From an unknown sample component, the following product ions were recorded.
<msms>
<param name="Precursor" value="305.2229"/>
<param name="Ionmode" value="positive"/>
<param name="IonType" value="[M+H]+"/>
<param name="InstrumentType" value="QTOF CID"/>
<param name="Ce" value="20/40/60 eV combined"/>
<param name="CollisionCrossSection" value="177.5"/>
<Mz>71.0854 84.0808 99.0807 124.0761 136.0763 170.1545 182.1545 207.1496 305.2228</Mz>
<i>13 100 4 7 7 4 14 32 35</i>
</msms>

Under [M+H]+, neutral M equals 305.2229 - 1.0073 = 304.2156 Da.
9 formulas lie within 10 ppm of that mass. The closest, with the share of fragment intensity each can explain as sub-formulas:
C18H28N2O2 +1.8 ppm, 100%
C15H29FN2O3 -2.0 ppm, 74%
C13H29ClN6 +4.6 ppm, 84%
C11H25FN8O +6.9 ppm, 96%
C15H32N2O2S -9.3 ppm, 74%
Assigned: C18H28N2O2; ppm error +1.8; rings + double bonds 6.
Fragment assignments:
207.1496 C12H19N2O+, loss of C6H10O
182.1545 C11H20NO+, loss of C7H9NO
170.1545 C10H20NO+, loss of C8H9NO
136.0763 C8H10NO+, loss of C10H19NO
124.0761 C7H10NO+, loss of C11H19NO
99.0807 C6H11O+, loss of C12H18N2O
84.0808 C5H10N+, loss of C13H19NO2; tetrahydropyridinium (piperidine type)
71.0854 C5H11+, loss of C13H18N2O2
Rough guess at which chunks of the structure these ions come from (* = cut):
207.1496 *N1CCC(Nc2cccc(OC)c2)CC1
182.1545 *C1CCN(C(=O)C(CC)CC)CC1
170.1545 *CCN(CC*)C(=O)C(CC)CC
136.0763 *C(*)Nc1cccc(OC)c1
Which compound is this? 2-ethyl-1-{4-[(3-methoxyphenyl)amino]piperidin-1-yl}butan-1-one, C18H28N2O2, SMILES C(CC)(CC)C(=O)N1CCC(Nc2cccc(OC)c2)CC1.
